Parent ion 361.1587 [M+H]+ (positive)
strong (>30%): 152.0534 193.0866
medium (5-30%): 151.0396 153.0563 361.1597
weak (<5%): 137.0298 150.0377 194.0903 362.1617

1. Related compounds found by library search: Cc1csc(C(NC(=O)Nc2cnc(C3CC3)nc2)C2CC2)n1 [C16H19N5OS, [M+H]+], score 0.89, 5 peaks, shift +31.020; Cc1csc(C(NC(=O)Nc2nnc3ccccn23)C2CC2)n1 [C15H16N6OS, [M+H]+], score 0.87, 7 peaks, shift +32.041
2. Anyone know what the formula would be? C19H24N2O3S
3. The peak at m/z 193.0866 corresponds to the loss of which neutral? C8H12N2S
4. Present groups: amide; methoxy; benzene ring; thiazole
5. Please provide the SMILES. COc1cc(C(=O)NC(c2nc(C)cs2)C2CC2)ccc1OC(C)C
6. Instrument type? Bruker timsTOF Pro 2
7. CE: 20 eV
8. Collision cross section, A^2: 194.6
